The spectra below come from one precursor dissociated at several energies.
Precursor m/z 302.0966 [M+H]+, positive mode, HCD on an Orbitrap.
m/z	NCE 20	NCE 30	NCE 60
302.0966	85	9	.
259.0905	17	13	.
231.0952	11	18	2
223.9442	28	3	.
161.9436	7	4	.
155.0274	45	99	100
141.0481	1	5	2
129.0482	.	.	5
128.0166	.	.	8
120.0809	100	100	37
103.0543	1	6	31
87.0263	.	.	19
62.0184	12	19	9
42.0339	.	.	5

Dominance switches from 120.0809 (C8H10N+) to 155.0274 (C6H7N2OS+) across the collision energy range.
- Assign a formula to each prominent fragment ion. 259.0905 C14H15N2OS+; 231.0952 C13H15N2S+; 155.0274 C6H7N2OS+; 120.0809 C8H10N+; 103.0543 C8H7+
- Predicted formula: C15H15N3O2S
- What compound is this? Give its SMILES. Cc1nc(N2C(=O)NC(C)(c3ccccc3)C2=O)sc1C
